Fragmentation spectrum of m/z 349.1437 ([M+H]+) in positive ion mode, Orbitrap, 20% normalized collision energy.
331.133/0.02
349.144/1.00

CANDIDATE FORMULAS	C15H20N6O2S (-1.2 ppm), C15H26ClN2O3P (-1.5 ppm), C15H17F5N4 (-2.6 ppm), C12H26F2N2O3S2 (+3.3 ppm), C17H20F4O3 (+4.5 ppm); 38 CHNOPSFCl formulas within 5 ppm
FORMULA	C15H20N6O2S
PRECURSOR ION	C15H21N6O2S+
GROUPS	amide; morpholine; thiophene
SMILES	CN(C)c1nc(CNC(=O)c2ccsc2)nc(N2CCOCC2)n1
